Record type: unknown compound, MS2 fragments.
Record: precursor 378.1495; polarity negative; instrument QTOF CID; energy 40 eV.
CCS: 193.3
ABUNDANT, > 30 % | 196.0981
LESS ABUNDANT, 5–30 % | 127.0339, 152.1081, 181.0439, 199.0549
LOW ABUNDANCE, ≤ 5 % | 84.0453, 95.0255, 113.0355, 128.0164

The [M-H]- assignment implies a neutral mass of 378.1495 + 1.0073 = 379.1568 Da.
86 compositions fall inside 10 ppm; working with C18H25N3O4S (+0.5 ppm; RDBE 8).
Interpretation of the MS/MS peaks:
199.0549 C8H11N2O2S-, loss of C10H13NO2
196.0981 C10H14NO3-, loss of C8H10N2OS
181.0439 C8H9N2OS-, loss of C10H15NO3
152.1081 C9H14NO-, loss of C9H10N2O3S
127.0339 C5H7N2S-, loss of C13H17NO4
Which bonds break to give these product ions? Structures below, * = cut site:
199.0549 *OC(C)C(=O)Nc1nc(C)c(C)s1
196.0981 *OC(=O)C1CCN(C(=O)C2CC2)CC1
181.0439 *C(C)C(=O)Nc1nc(C)c(C)s1
152.1081 *C1CCN(C(=O)C2CC2)CC1
So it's Cc1nc(NC(=O)C(C)OC(=O)C2CCN(C(=O)C3CC3)CC2)sc1C, which fits C18H25N3O4S.
